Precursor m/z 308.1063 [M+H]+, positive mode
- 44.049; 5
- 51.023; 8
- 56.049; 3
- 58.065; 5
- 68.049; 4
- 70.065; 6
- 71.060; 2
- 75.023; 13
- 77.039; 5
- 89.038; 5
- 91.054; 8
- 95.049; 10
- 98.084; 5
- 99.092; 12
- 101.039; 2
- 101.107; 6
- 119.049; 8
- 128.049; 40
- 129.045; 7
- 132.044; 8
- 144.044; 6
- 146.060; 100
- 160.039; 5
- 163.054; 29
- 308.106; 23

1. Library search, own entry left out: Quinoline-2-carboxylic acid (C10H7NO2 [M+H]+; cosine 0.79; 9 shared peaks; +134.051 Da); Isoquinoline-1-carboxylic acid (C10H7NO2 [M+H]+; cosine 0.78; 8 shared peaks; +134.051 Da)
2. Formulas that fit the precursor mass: C14H17N3O3S (-0.1 ppm), C10H20ClF2NO5 (-2.6 ppm), C9H20F3N3OS2 (-3.1 ppm), C8H18N7O2PS (+3.2 ppm), C7H20ClFN5O3P (+4.5 ppm); 25 CHNOPSFCl formulas within 5 ppm
3. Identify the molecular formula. C14H17N3O3S
4. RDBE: 8
5. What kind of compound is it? Isoquinolones and derivatives
6. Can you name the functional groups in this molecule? secondary amine, sulfonamide, benzene ring, pyridine
7. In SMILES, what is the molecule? O=c1[nH]ccc2c(S(=O)(=O)N3CCCNCC3)cccc12
8. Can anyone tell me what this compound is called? Hydroxyfasudil
9. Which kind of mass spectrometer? Orbitrap ID-X, MSn scans merged into one pseudo-MS2
10. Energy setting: NCE 20/30/40/60 merged
